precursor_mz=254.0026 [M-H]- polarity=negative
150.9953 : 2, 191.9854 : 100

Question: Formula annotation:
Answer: C11H7ClFNO3
Question: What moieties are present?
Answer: carboxylic acid; benzene ring; aryl fluoride; aryl chloride
Question: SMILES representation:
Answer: Cc1onc(-c2c(F)cccc2Cl)c1C(=O)O
Question: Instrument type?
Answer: Orbitrap ID-X
Question: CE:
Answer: NCE 30%
